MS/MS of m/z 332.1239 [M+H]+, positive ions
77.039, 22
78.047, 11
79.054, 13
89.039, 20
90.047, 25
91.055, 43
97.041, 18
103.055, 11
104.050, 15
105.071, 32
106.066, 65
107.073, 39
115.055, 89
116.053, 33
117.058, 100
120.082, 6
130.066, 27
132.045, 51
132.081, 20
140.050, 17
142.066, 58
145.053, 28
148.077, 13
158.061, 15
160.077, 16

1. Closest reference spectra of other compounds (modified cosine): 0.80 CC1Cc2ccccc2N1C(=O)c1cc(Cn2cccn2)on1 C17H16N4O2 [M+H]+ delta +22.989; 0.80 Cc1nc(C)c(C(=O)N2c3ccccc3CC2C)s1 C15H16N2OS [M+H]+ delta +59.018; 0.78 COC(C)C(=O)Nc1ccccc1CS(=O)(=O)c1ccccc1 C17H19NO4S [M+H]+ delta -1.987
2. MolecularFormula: C16H17N3O5
3. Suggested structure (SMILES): COC(C)(C(=O)O)C(=O)Nc1cccc(Cn2cccnc2=O)c1
4. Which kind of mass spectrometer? Bruker timsTOF Pro 2
5. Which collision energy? 60 eV
6. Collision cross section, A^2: 182.4
